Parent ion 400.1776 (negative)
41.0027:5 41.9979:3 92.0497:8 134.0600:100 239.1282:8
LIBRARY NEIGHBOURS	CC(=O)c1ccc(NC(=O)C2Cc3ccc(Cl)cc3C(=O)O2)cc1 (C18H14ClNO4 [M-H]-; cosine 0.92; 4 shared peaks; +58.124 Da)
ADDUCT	[M-H]-
FORMULA	C23H23N5O2
FRAGMENTS	41.0027 C2HO-
SMILES	c1c(NC(=O)Nc2cccc(C(C)=O)c2)cccc1-c1ccc(N2CCCC2)nn1
NAME	3-(3-ACETYLPHENYL)-1-{3-[6-(PYRROLIDIN-1-YL)PYRIDAZIN-3-YL]PHENYL}UREA
INSTRUMENT	Orbitrap ID-X
COLLISION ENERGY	60% (normalized)
